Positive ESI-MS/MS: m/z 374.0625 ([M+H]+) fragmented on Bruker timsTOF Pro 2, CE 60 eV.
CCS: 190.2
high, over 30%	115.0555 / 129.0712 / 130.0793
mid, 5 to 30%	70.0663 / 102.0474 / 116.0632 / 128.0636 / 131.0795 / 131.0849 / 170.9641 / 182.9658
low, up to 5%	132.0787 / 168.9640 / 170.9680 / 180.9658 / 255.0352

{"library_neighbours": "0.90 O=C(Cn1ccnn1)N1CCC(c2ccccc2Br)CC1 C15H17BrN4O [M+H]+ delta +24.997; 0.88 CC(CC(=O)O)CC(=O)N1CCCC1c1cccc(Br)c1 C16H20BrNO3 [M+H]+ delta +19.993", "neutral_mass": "373.0538", "formula": "C16H16BrN5O", "groups": "amide, nitrile, benzene ring, piperidine, aryl bromide", "smiles": "N#Cc1ncn(CC(=O)N2CCC(c3ccccc3Br)CC2)n1"}
